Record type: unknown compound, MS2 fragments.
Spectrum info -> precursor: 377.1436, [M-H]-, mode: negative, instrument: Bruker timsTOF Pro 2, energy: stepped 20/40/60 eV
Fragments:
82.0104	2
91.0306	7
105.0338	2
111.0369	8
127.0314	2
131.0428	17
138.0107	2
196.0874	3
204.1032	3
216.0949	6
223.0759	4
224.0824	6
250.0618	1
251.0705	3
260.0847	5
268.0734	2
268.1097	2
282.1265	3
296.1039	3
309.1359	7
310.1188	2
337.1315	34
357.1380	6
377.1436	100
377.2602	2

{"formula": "C18H20F2N4O3", "smiles": "Cc1ccc(NC(=O)c2cnn(C)c2C(F)F)cc1C(=O)N1CCOCC1"}
